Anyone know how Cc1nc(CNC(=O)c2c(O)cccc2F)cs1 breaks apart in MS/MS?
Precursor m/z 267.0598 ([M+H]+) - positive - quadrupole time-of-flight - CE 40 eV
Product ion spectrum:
[70.995, 12%]
[83.030, 7%]
[111.024, 4%]
[112.022, 90%]
[129.049, 4%]
[139.020, 100%]
